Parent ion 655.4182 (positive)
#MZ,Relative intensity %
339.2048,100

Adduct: [2M+Na]+
Formula: C19H28N2O2
Fragments: 339.2048 C19H28N2NaO2+
Instrument: Bruker timsTOF Pro 2
Collision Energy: 40 eV
Ccs: 260.1
